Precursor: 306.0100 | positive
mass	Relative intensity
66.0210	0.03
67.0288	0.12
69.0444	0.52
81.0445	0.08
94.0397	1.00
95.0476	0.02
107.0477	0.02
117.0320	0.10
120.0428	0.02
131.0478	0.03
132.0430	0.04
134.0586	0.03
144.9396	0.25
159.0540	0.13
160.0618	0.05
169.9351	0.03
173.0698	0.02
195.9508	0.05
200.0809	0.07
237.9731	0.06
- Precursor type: [M+H]+
- Monoisotopic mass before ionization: 305.0025
- Suggest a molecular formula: C10H8BrN7
- Can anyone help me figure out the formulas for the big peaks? 159.0540 C7H5N5+; 69.0444 C3H5N2+; 67.0288 C3H3N2+
- State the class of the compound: Pyrimidines and pyrimidine derivatives
- What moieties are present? pyrazole; pyrimidine; aryl bromide
- Any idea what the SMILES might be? Nc1nc(-n2cccn2)nc(-n2cccn2)c1Br
- Can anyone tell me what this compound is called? Taminadenant
- MS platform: Orbitrap ID-X
- Which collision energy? NCE 60%
